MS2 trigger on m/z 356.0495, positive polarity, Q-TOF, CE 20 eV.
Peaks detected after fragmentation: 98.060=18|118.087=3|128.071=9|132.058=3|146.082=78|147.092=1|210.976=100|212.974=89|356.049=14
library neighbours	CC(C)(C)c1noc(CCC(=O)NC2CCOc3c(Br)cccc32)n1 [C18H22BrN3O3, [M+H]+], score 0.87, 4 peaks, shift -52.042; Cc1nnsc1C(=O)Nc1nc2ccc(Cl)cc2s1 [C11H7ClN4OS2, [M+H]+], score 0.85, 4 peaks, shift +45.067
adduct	[M+H]+
neutral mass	355.0419
formula	C15H18BrNO4
smiles	O=C(NC1CCOc2c(Br)cccc21)C1(O)CCOCC1
